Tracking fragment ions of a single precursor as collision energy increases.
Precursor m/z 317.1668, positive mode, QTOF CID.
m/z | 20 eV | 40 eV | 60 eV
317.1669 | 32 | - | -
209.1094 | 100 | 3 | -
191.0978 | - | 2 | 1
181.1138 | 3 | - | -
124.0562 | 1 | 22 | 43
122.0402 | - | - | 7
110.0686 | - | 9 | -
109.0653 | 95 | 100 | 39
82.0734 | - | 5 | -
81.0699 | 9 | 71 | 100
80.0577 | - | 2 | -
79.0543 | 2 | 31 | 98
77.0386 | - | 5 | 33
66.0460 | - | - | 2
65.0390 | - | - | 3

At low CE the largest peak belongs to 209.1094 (C11H14FN2O+); by high CE, 81.0699 (C6H9+) is largest.
Question: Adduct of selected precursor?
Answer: [M+H]+
Question: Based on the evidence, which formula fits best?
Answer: C18H21FN2O2
Question: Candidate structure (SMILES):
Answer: c1cccc(F)c1N1CCC(N(C)C(=O)C2C3CCCC32)C1=O
